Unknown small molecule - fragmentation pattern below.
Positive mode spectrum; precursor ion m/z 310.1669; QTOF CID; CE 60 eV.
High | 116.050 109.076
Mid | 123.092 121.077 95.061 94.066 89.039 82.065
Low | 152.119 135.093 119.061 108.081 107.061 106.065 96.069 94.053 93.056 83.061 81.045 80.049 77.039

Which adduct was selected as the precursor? [M+H]+. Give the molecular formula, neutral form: C17H19N5O. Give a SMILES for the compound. Cn1ncc2c1CCCN(C(=O)NCc1ccc(C#N)cc1)C2.
